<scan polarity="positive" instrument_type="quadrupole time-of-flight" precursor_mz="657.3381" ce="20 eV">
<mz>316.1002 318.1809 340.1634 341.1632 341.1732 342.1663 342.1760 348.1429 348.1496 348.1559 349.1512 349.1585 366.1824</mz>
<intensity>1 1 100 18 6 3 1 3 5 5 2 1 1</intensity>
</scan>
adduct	[2M+Na]+
formula	C17H23N3O3
precursor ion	C34H46N6NaO6+
fragments	340.1634 C17H23N3NaO3+
